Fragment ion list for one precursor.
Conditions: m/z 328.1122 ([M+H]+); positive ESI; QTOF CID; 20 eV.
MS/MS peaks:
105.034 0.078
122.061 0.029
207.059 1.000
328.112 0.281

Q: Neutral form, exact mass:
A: 327.1041
Q: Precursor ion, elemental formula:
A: C17H18N3O2S+
Q: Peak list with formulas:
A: 207.059 C10H11N2OS+, 105.034 C7H5O+
Q: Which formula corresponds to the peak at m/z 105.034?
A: C7H5O+
Q: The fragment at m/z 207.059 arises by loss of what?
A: C7H7NO
Q: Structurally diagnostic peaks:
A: 105.034 = benzoyl
Q: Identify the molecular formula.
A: C17H17N3O2S
Q: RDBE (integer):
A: 11
Q: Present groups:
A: amide, benzene ring, thiazole
Q: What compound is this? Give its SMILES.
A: c1(C)oncc1-c1csc(C(C)CNC(=O)c2ccccc2)n1
